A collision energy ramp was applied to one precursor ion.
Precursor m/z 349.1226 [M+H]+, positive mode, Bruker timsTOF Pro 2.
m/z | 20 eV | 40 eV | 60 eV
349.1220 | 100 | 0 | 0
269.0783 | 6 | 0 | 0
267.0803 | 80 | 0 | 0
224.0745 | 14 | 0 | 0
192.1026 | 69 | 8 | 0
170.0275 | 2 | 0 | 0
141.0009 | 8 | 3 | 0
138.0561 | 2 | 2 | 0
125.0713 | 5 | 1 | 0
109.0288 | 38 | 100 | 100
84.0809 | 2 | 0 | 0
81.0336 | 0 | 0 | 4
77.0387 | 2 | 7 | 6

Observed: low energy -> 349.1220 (C17H21N2O4S+) base peak; high energy -> 109.0288 (C6H5O2+) base peak.
Q: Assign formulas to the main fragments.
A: 267.0803 C12H15N2O3S+, 224.0745 C11H14NO2S+, 192.1026 C11H14NO2+, 109.0288 C6H5O2+
Q: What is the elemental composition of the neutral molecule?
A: C17H20N2O4S
Q: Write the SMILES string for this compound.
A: Cc1ccoc1C(=O)N1CCCC(NS(=O)(=O)c2ccccc2)C1
